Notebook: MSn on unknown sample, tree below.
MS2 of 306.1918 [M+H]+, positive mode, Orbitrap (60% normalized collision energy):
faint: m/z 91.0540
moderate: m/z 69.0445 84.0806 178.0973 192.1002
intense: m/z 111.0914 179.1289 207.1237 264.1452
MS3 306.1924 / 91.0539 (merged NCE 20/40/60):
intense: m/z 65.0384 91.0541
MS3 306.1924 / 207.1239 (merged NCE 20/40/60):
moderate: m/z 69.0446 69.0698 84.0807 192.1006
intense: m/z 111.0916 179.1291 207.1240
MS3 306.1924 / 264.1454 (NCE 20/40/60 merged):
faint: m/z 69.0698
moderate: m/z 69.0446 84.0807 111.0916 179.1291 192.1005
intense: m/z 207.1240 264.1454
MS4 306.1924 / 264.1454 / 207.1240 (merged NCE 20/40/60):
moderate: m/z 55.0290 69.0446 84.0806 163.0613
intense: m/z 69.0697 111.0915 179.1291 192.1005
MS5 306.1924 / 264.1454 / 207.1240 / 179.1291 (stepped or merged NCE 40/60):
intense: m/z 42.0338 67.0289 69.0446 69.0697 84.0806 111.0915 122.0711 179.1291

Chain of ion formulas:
C15H24N5O2+, minus C3H6 gives C12H18N5O2+
Write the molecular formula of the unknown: C15H23N5O2
Propose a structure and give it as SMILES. CC(C)n1c(N2CCCCC2)nc2c1c(=O)n(C)c(=O)n2C
Molecule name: 7-isopropyl-1,3-dimethyl-8-(1-piperidinyl)-3,7-dihydro-1H-purine-2,6-dione
